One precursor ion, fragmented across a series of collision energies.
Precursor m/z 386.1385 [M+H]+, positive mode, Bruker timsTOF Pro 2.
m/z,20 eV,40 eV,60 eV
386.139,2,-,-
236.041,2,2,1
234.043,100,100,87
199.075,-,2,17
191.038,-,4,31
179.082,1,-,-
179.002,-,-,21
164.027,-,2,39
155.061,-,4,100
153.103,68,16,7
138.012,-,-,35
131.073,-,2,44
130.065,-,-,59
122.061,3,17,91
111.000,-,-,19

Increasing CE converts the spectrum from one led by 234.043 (C11H9ClN3O+) to one led by 155.061 (C10H7N2+).
1. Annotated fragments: 234.043 C11H9ClN3O+; 191.038 C10H8ClN2+; 155.061 C10H7N2+; 153.103 C8H13N2O+; 122.061 C7H8NO+; 111.000 C6H4Cl+
2. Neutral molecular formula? C19H20ClN5O2
3. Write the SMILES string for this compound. COc1cccc(CN(C)C(=O)Nc2nn(-c3ccccc3Cl)cc2C)n1
